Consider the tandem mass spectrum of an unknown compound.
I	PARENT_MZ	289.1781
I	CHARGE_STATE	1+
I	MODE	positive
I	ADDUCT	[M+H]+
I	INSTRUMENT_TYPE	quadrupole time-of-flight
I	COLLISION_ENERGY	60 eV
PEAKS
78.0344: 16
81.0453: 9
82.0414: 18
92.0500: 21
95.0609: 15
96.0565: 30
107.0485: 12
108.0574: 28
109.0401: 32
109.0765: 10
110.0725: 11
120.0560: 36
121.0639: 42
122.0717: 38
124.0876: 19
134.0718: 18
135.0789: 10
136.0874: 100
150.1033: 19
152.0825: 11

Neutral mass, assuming [M+H]+: 289.1781 - 1.0073 = 288.1708 Da.
There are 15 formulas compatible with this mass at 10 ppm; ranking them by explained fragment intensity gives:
C14H20N6O +3.3 ppm, 100%
C11H21FN6O2 -0.6 ppm, 89%
C12H25N4O2P -2.4 ppm, 89%
C11H24N6OS -8.4 ppm, 89%
Fragment-based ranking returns C14H20N6O; error = +3.3 ppm, RDBE = 8.
My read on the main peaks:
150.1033 C8H12N3+, loss of C6H9N3O
136.0874 C7H10N3+, loss of C7H11N3O
122.0717 C6H8N3+, loss of C8H13N3O
120.0560 C6H6N3+, loss of C8H15N3O
109.0401 C5H5N2O+, loss of C9H16N4
108.0574 C5H6N3+, loss of C9H15N3O
96.0565 C4H6N3+, loss of C10H15N3O
Fragment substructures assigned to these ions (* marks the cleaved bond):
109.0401 *c1nccc(OC)n1
108.0574 *C(*)c1nncn1CC
96.0565 *c1nncn1CC
Annotation: c1(N2CCCC(c3nncn3CC)C2)nccc(OC)n1, C14H20N6O
